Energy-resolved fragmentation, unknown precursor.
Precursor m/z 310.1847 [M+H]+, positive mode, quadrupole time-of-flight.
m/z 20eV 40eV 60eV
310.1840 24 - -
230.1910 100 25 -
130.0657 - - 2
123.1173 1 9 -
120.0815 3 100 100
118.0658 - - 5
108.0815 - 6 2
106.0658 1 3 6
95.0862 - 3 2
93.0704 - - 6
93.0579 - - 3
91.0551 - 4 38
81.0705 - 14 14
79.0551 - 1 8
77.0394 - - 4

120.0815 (C8H10N+) becomes the base peak at high energy, while 230.1910 (C16H24N+) holds that role at low energy.
Assigned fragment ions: 230.1910 C16H24N+; 120.0815 C8H10N+; 91.0551 C7H7+; 81.0705 C6H9+
Molecular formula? C17H27NO2S
Annotation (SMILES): CC1(C)CCCC(CNc2ccccc2CS(C)(=O)=O)C1
